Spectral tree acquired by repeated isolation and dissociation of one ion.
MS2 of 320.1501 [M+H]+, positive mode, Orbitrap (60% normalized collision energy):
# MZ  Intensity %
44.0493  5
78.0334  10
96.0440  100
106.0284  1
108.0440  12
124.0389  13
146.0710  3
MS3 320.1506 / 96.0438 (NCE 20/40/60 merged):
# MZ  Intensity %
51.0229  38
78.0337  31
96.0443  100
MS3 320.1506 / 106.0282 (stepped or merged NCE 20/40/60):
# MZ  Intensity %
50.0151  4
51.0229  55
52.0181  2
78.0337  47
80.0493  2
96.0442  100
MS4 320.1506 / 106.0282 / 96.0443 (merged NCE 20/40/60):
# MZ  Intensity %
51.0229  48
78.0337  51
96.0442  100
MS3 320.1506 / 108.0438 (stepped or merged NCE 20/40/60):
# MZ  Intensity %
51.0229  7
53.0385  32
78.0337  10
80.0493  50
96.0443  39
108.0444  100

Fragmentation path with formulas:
C18H18N5O+, minus C13H12N4 gives C5H6NO+
C18H18N5O+, minus C12H14N4 gives C6H4NO+
C18H18N5O+, minus C12H12N4 gives C6H6NO+
Determine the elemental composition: C18H17N5O
Give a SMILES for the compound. N#Cc1ccc(N2CC3CN(C(=O)c4ccccn4)CC3C2)nc1
